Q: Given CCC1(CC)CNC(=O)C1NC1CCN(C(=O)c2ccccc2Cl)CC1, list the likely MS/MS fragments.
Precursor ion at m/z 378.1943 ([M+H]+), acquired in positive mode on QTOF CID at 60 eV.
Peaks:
over 30%:
111.000 [C6H4Cl+]; 138.995 [C7H4ClO+]
5 to 30%:
100.113 [C6H14N+]
up to 5%:
75.024 [C6H3+]
Collision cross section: 184.2
